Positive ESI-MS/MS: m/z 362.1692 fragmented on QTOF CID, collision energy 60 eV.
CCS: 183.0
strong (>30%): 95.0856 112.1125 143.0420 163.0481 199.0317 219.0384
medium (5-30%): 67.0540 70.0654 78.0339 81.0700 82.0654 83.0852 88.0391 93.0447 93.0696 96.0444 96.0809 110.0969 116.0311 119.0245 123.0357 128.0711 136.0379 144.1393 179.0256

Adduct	[M+H]+
Fragments	219.0384 C8H6F3N2O2+; 199.0317 C8H5F2N2O2+; 163.0481 C6H6F3N2+
Formula	C16H22F3N3O3
Groups	methoxy; urea; pyridine; piperidine; trifluoromethyl
Smiles	c1cc(NC(=O)N2CCC(C)(COC)CC2)c(=O)n(CC(F)(F)F)c1
